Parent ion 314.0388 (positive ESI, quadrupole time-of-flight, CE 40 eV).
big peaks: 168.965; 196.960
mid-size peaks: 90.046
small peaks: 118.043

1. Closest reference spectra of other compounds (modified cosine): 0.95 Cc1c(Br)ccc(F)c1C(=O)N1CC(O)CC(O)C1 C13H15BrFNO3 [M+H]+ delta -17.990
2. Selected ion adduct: [M+H]+
3. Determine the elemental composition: C13H16BrNO3
4. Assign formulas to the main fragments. 196.960 C8H6BrO+; 168.965 C7H6Br+; 90.046 C7H6+
5. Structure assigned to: ethyl 3-[(4-bromo-2-methylphenyl)formamido]propanoate
6. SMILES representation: CCOC(=O)CCNC(=O)c1ccc(Br)cc1C
